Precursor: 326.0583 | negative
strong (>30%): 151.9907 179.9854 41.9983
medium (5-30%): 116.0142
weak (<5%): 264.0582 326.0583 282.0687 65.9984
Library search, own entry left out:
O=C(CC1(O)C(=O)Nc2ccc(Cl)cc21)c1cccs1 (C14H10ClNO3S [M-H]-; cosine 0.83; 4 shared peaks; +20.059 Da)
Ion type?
[M-H]-
Possible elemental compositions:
C10H18ClN3O5S (0.0 ppm), C18H14ClNO3 (-2.0 ppm), C11H11ClFN7O2 (+2.7 ppm), C10H14N7O2PS (-3.5 ppm), C19H9F4N (-4.7 ppm); 40 CHNOPSFCl formulas within 5 ppm
Formula:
C18H14ClNO3
Which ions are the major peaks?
179.9854 C8H3ClNO2-, 151.9907 C7H3ClNO-, 41.9983 CNO-
In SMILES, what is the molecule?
O=C1c2ccccc2CCC1C1(O)C(=O)Nc2ccc(Cl)cc21
Instrument:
Orbitrap ID-X, MSn scans merged into one pseudo-MS2
CE:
stepped or merged NCE 15/20/40/60
